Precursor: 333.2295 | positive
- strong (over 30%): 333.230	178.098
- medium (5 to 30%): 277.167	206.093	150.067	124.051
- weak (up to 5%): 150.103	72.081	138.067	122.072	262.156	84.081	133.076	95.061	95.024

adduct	[M+H]+
formula	C18H28N4O2
fragments	277.167 C14H21N4O2+, 206.093 C10H12N3O2+, 178.098 C9H12N3O+, 150.067 C7H8N3O+, 124.051 C5H6N3O+
smiles	C1CC(C(=O)N2CCCC2)CN(c2cncc(OCC(C)C)n2)C1
name	2-(2-methylpropoxy)-6-[3-(pyrrolidine-1-carbonyl)piperidin-1-yl]pyrazine
instrument	Bruker timsTOF Pro 2
collision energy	20/40/60 eV combined
ccs	186.1
